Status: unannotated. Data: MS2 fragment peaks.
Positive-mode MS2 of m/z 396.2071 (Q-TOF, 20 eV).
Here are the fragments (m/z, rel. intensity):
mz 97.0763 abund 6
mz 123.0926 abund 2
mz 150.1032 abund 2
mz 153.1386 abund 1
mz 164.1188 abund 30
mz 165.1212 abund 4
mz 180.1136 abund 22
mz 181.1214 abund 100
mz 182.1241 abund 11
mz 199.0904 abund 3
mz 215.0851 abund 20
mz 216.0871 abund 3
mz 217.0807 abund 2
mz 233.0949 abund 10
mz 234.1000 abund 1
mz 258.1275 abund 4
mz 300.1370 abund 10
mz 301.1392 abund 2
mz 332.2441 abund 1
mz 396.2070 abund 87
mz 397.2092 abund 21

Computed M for [M+H]+: 396.2071 - 1.0073 = 395.1998
The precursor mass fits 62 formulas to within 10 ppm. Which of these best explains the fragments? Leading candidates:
C15H30FN5O4S -1.1 ppm, 91%
C18H29N5O3S +1.8 ppm, 92%
C16H31FN3O5P +3.3 ppm, 91%
C15H27F2N5O5 +4.5 ppm, 90%
Of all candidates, C18H29N5O3S explains the product ions best (+1.8 ppm, RDBE 7).
Subformula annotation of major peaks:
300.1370 C13H22N3O3S+, loss of C5H8N2
258.1275 C11H20N3O2S+, loss of C7H10N2O
215.0851 C9H15N2O2S+, loss of C9H15N3O
199.0904 C9H15N2OS+, loss of C9H15N3O2
180.1136 C9H14N3O+, loss of C9H16N2O2S
164.1188 C9H14N3+, loss of C9H16N2O3S
97.0763 C5H9N2+, loss of C13H21N3O3S
Fragment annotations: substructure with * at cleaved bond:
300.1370 *C1CN(S(=O)(=O)c2c(C)nn(CC(C)C)c2C)CCO1
215.0851 *S(=O)(=O)c1c(C)nn(CC(C)C)c1C
180.1136 *N1CCOC(c2cnn(CC)c2)C1
97.0763 *c1cnn(CC)c1
The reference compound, CCn1cc(C2CN(S(=O)(=O)c3c(C)nn(CC(C)C)c3C)CCO2)cn1, has the formula C18H29N5O3S.
Stereochemical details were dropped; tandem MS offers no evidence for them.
